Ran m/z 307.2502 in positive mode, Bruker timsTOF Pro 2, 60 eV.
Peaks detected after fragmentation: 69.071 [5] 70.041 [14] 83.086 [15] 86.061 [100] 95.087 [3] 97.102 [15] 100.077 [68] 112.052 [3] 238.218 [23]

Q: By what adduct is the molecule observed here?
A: [M+H]+
Q: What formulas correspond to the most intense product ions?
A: 238.218 C15H28NO+, 100.077 C5H10NO+, 97.102 C7H13+, 86.061 C4H8NO+, 83.086 C6H11+
Q: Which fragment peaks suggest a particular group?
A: 100.077 = methylene-morpholinium
Q: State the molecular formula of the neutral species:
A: C17H30N4O
Q: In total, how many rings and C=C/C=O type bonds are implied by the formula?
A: 5
Q: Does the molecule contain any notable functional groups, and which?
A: tertiary amine; morpholine
Q: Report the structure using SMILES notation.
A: CC(C)(C)C1CCC(CN2CCOCC2c2nc[nH]n2)CC1
